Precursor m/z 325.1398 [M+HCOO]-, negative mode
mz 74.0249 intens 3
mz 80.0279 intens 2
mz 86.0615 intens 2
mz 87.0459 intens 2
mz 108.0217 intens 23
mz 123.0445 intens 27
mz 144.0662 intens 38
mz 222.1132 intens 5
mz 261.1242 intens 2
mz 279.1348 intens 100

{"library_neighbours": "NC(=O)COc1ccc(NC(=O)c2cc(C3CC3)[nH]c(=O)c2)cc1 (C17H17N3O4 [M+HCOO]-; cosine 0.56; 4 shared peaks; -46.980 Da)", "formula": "C14H20N2O4", "neutral_losses": "CH2O2 (formic acid from the adduct) to 279.1348", "rdbe": "6", "smiles": "c1ccc(OC)cc1OCC(=O)NCC(C)(C)C(N)=O", "instrument": "Bruker timsTOF Pro 2", "collision_energy": "stepped 20/40/60 eV", "ccs": "174.5"}
